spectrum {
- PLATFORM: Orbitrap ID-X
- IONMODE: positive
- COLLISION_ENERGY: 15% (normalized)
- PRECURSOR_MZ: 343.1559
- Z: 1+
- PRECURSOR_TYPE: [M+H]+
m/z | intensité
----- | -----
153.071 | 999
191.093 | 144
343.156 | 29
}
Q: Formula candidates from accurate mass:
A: C10H20F6N4O2 (-1.2 ppm), C18H19FN4O2 (-1.7 ppm), C15H25F3O3S (+2.8 ppm), C21H26S2 (+3.0 ppm); 29 CHNOPSFCl formulas within 5 ppm
Q: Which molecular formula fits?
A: C18H19FN4O2
Q: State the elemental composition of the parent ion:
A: C18H20FN4O2+
Q: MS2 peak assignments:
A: 191.093 C9H11N4O+, 153.071 C9H10FO+
Q: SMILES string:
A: c1c(C(C)NC(=O)Cn2nc(C)c3cccnc32)ccc(OC)c1F
